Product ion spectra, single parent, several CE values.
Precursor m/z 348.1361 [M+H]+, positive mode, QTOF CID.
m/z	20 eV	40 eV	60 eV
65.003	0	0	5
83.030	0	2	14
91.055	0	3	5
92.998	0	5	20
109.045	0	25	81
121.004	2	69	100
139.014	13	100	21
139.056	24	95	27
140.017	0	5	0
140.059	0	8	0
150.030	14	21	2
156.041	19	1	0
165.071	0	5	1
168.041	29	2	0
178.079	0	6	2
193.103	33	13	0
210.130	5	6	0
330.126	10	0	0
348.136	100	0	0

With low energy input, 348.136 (C17H19FN3O4+) is the prominent product ion; with high energy input, 121.004 (C5HN2O2+) is.
Q: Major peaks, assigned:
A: 193.103 C12H14FO+, 168.041 C6H6N3O3+, 156.041 C5H6N3O3+, 150.030 C6H4N3O2+, 139.056 C8H8FO+, 139.014 C5H3N2O3+, 121.004 C5HN2O2+, 109.045 C7H6F+
Q: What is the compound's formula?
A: C17H18FN3O4
Q: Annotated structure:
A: Fc1cccc(CC2CCCN2C(=O)c2cc(C(=O)O)[nH]n2)c1OC
Q: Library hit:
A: 3-{2-[(3-fluoro-2-methoxyphenyl)methyl]pyrrolidine-1-carbonyl}-1H-pyrazole-5-carboxylic acid
